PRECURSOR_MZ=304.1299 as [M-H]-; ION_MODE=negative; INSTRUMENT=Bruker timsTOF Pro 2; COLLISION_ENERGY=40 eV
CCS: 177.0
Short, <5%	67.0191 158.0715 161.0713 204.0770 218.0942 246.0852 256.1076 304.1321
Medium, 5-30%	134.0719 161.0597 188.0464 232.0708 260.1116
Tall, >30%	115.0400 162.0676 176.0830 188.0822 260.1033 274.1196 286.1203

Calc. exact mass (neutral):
305.1376
Give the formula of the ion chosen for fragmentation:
C15H18N3O4-
Based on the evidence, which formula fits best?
C15H19N3O4
What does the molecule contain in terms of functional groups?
amide; alcohol; furan; pyrazole
Propose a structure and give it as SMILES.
Cc1occc1-c1cc(NC(=O)C2CCCO2)n(CCO)n1
